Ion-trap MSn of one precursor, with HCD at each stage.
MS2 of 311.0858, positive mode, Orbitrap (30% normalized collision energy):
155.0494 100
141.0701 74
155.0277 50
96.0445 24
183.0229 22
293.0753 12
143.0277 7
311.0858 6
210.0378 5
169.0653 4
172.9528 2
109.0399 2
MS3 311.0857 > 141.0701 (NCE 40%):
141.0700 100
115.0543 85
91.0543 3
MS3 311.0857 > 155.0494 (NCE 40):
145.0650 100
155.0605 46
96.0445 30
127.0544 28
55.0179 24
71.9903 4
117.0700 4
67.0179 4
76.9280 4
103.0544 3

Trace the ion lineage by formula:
C17H15N2O2S+ -(C6H6N2O2S)-> C11H9+
C17H15N2O2S+ -(C6H8N2OS)-> C11H7O+
ADDUCT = [M+H]+
FORMULA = C17H14N2O2S
SMILES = Cc1cc(=O)nc(SCC(=O)c2cccc3ccccc23)[nH]1
